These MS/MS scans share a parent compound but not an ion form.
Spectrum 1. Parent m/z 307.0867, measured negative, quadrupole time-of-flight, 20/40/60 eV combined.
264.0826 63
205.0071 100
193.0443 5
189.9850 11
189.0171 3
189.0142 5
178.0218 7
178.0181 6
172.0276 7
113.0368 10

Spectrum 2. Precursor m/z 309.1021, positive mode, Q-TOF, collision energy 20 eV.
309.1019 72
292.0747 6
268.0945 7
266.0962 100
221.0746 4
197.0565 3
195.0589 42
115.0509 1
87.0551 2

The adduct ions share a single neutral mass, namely 308.0940 from 307.0867 as [M-H]-, 308.0948 from 309.1021 as [M+H]+.
- Which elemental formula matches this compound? C13H16N4O3S
- Major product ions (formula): from the [M+H]+ precursor, 292.0747 C13H14N3O3S+; 266.0962 C12H16N3O2S+; 221.0746 C11H13N2OS+; 195.0589 C9H11N2OS+
- What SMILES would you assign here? COc1cc2nc(C)sc2cc1NC(=O)C(C)NC(N)=O
